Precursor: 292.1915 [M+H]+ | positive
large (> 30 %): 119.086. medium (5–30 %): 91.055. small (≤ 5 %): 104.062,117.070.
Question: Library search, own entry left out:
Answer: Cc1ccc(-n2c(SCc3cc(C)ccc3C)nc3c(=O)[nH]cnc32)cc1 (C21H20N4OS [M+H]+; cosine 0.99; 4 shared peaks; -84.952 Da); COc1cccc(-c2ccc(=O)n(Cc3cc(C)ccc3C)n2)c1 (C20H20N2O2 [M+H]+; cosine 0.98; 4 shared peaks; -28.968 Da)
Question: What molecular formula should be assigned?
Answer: C17H25NO3
Question: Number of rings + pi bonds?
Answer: 6
Question: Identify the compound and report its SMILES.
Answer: COC(=O)C(O)C1CCN(Cc2ccc(C)c(C)c2)CC1
Question: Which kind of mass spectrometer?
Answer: Bruker timsTOF Pro 2
Question: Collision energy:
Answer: 40 eV
Question: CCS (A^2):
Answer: 169.6
